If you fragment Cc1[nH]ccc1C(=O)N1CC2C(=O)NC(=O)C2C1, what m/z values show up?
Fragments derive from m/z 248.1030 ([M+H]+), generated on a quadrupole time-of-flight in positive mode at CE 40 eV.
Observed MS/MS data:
tall, > 30 %: 108.0448
medium, 5–30 %: 167.0458	96.0449	80.0500
short, ≤ 5 %: 124.0400	78.0347	69.0342	68.0501
Collision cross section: 155.4
